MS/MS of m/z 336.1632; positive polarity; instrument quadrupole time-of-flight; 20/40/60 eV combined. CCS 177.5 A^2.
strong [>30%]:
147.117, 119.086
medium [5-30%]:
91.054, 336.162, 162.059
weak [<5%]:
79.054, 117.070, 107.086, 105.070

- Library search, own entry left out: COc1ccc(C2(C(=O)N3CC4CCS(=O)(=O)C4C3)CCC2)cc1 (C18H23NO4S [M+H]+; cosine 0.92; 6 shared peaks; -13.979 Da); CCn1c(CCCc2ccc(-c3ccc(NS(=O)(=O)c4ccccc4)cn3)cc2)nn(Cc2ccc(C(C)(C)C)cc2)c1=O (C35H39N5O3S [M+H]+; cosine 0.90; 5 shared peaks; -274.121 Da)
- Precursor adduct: [M+H]+
- Calc. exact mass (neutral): 335.1555
- Give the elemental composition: C18H25NO3S
- Identify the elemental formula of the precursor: C18H26NO3S+
- Output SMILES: CCc1ccc(C(C)(C)C(=O)N2CC3CS(=O)(=O)CC3C2)cc1
